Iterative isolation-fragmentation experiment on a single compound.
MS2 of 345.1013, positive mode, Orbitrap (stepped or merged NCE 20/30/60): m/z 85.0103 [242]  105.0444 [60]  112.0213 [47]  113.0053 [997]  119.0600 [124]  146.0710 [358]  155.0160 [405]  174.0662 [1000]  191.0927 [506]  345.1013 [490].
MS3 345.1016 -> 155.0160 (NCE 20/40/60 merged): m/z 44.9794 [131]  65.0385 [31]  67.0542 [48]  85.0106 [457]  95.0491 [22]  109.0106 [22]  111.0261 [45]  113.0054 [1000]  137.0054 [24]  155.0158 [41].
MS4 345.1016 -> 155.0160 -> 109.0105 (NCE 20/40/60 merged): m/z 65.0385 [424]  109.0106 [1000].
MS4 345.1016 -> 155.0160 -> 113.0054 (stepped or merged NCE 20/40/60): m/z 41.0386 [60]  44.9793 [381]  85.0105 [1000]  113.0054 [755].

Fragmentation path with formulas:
C16H17N4O3S+ -(C9H10N4O)-> C7H7O2S+ -(CH2O2)-> C6H5S+
C16H17N4O3S+ -(C9H10N4O)-> C7H7O2S+ -(C2H2O)-> C5H5OS+
1. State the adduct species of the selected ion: [M+H]+
2. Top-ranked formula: C16H16N4O3S
3. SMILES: Cc1cc2ncc(C(=O)NC(CC(=O)O)c3cccs3)c(C)n2n1
